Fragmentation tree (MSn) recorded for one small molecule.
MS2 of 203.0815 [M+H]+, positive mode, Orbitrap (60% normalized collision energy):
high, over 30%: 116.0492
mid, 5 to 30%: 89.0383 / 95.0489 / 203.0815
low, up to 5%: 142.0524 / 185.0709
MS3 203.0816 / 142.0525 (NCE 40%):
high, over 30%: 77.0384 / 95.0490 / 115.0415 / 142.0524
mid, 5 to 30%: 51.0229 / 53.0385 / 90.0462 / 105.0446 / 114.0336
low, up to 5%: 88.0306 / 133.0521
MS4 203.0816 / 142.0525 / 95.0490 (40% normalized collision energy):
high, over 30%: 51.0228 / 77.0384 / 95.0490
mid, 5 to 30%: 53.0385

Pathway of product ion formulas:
C11H11N2O2+, minus C2H5O2 gives C9H6N2+
{"formula": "C11H10N2O2", "smiles": "Cn1nc(C(=O)O)cc1-c1ccccc1"}
